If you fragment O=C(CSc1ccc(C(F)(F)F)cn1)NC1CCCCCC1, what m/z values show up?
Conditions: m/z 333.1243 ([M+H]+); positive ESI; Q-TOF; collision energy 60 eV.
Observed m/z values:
peak(126.0153, 9) peak(146.0218, 96) peak(148.0374, 8) peak(164.9987, 3) peak(172.0039, 3) peak(192.0097, 100) peak(194.0053, 5) peak(220.0040, 3)
Collision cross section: 178.7
